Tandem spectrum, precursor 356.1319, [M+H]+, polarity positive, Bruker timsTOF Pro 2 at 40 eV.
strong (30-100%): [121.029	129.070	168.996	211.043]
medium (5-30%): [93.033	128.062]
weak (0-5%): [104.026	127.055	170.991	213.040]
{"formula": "C20H21NO3S", "groups": "amide, benzene ring", "smiles": "CC(C)S(=O)(=O)c1ccc(C(=O)NC2C3Cc4ccccc4C32)cc1", "name": "rac-N-[(1R,1aS,6aS)-1H,1aH,6H,6aH-cyclopropa[a]inden-1-yl]-4-(propane-2-sulfonyl)benzamide"}
